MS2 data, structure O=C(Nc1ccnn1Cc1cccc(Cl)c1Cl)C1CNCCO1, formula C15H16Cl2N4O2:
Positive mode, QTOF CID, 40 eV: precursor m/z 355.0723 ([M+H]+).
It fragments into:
| m/z | rel. int. |
|---|---|
| 86.060 | 31 |
| 96.055 | 3 |
| 158.977 | 100 |
| 242.025 | 17 |
Ion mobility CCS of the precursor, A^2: 174.8
